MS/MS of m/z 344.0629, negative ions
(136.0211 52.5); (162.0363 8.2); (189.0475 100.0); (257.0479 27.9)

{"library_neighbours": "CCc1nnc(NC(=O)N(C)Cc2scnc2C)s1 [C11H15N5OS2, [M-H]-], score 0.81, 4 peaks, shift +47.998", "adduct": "[M-H]-", "neutral_mass": "345.0696", "candidate_formulas": "C15H12FN5O2S (+1.7 ppm), C11H17F2NO7S (+2.3 ppm), C9H14F3N5O4S (-4.9 ppm), C10H21ClN3O4PS (+6.6 ppm), C12H8FN9O3 (-9.4 ppm); 93 CHNOPSFCl formulas within 10 ppm", "formula": "C15H12FN5O2S", "fragments": "189.0475 C10H6FN2O-", "smiles": "CCc1nnc(NC(=O)c2ccc(=O)n(-c3ccc(F)cc3)n2)s1", "instrument": "Bruker timsTOF Pro 2", "collision_energy": "40 eV", "ccs": "183.1"}
